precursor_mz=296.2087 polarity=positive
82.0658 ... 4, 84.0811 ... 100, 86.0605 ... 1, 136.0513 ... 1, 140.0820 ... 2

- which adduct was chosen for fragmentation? [M+H]+
- Formulas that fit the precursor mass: C14H25N5O2 (+2.0 ppm), C12H30N3O3P (-3.6 ppm), C13H29NO6 (+6.6 ppm); 7 CHNOPSFCl formulas within 10 ppm
- Anyone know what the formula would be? C14H25N5O2
- Note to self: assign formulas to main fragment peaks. 84.0811 C5H10N+, 82.0658 C5H8N+
- To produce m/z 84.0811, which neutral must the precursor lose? C9H16N4O2
- Tentative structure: COCCn1cc(NC(=O)N2CCCC2CN(C)C)cn1
- Instrument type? Bruker timsTOF Pro 2
- Collision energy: 60 eV
- CCS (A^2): 175.8
